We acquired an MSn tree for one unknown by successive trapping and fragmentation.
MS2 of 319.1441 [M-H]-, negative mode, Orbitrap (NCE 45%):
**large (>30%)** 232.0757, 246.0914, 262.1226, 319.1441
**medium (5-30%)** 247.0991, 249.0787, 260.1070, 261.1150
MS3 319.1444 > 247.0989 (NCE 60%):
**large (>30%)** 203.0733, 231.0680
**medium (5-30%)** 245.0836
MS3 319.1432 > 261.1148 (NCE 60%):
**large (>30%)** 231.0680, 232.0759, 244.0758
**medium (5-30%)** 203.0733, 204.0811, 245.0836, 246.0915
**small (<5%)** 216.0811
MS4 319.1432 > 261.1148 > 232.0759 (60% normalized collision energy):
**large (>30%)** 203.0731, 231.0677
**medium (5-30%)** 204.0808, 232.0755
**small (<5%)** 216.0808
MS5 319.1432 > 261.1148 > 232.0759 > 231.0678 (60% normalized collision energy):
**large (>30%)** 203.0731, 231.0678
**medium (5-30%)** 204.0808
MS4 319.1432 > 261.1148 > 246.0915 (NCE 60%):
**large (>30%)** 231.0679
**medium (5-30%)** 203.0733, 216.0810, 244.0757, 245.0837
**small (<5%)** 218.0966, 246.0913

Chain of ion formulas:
C20H19N2O2- -(C3H6NO)-> C17H13NO-
C20H19N2O2- -(C2H4NO)-> C18H15NO- -(C2H5)-> C16H10NO- -(H)-> C16H9NO-
C20H19N2O2- -(C2H4NO)-> C18H15NO- -(CH3)-> C17H12NO-
{"formula": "C20H20N2O2", "smiles": "COc1cccc(-c2[nH]c3ccccc3c2C2CCC(=O)N2C)c1"}
